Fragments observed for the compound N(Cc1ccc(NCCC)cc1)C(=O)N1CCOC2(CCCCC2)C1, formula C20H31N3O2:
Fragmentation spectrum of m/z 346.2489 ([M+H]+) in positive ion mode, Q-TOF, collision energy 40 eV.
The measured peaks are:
94.065   6 <C6H8N+> / 95.086   3 <C7H11+> / 106.065   6 <C7H8N+> /
113.096   3 <C7H13O+> / 118.066   7 <C8H8N+> / 120.081   2 <C8H10N+> /
133.089   8 <C9H11N+> / 136.113   9 <C9H14N+> / 148.113   100 <C10H14N+> /
156.138   4 <C9H18NO+> / 182.118   5 <C10H16NO2+>
CCS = 190.3
